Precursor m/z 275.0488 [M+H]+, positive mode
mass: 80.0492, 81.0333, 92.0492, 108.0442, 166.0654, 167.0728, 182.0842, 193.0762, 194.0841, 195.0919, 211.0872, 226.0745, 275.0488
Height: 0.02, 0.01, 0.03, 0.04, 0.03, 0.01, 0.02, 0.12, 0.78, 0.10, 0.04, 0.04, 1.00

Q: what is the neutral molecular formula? C13H10N2O3S
Name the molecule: Ensulizole
Elucidated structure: O=S(=O)(O)c1ccc2nc(-c3ccccc3)[nH]c2c1
Instrument: Orbitrap ID-X
Energy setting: NCE 15/20/60 merged
